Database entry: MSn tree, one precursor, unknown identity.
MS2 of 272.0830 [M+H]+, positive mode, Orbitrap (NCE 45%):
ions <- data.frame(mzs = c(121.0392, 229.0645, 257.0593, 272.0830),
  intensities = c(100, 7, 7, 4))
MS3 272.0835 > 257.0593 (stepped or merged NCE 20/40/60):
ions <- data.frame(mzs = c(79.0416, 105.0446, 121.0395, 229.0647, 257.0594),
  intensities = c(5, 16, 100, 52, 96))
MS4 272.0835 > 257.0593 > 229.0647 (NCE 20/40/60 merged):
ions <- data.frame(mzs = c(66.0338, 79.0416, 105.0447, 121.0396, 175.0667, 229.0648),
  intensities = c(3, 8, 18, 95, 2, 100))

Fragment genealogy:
C14H11FN3O2+ -(CH3)-> C13H8FN3O2+ -(CO)-> C12H8FN3O+
formula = C14H10FN3O2
smiles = COc1cccc(-c2nc(-c3ccncc3)no2)c1F
